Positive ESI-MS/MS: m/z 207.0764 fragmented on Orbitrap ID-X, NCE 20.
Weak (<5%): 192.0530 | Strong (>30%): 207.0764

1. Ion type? [M+H]+
2. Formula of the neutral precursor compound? C10H10N2O3
3. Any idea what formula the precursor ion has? C10H11N2O3+
4. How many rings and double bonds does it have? 7
5. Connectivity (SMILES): CN(C)c1nc2cc(C(=O)O)ccc2o1
